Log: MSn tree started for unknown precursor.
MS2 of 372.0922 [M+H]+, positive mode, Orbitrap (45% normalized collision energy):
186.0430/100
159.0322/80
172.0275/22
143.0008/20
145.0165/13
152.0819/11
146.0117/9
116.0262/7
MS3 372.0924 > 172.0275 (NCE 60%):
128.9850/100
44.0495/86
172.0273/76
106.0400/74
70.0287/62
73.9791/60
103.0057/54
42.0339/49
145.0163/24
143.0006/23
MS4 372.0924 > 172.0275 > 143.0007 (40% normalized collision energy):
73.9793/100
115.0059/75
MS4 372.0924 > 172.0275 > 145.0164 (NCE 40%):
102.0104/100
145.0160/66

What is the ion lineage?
C16H17ClF2N3O3+ -(C10H10F2O2)-> C6H7ClN3O+ -(CH3N)-> C5H4ClN2O+
C16H17ClF2N3O3+ -(C10H10F2O2)-> C6H7ClN3O+ -(CHN)-> C5H6ClN2O+
{"formula": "C16H16ClF2N3O3", "smiles": "COc1ncc(Cl)c(N2CCOC(c3ccc(OC(F)F)cc3)C2)n1"}
